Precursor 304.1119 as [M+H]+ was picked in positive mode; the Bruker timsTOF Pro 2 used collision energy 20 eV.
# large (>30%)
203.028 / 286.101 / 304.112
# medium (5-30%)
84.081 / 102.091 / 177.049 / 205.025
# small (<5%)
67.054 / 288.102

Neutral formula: C15H17N3O2S
Fragment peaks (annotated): 286.101 C15H16N3OS+, 203.028 C10H7N2OS+, 177.049 C9H9N2S+, 102.091 C5H12NO+, 84.081 C5H10N+
Resolved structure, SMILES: c1ccc(-c2cc(NC(=O)NCC(O)C3CC3)sn2)cc1
